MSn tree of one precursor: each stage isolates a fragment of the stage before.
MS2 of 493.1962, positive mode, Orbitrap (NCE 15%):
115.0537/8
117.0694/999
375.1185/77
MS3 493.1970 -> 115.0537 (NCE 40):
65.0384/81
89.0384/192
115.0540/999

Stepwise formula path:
C27H29N2O7+ -(C18H22N2O7)-> C9H7+
Q: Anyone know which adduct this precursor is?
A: [M+H]+
Q: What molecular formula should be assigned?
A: C27H28N2O7
Q: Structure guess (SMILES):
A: COCCOC(=O)C1=C(C)NC(C)=C(C(=O)OCC=Cc2ccccc2)C1c1cccc([N+](=O)[O-])c1
Q: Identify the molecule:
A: cilnidipine
